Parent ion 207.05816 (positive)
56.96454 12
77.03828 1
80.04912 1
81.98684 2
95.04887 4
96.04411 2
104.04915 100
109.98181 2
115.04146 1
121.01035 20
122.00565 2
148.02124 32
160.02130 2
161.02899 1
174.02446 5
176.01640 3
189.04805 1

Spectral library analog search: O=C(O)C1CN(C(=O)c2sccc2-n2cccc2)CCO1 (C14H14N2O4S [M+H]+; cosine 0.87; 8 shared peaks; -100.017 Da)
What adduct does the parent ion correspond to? [M+H]+
Formulas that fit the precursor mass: C8H12FO3P (+0.4 ppm), C10H10N2OS (-2.4 ppm), C7H8F2N2O3 (+2.8 ppm), C5H10F4N2S (+3.9 ppm); 6 CHNOPSFCl formulas within 5 ppm
What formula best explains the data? C10H10N2OS
Rings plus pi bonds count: 7
Which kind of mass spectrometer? Orbitrap ID-X
CE: NCE 60
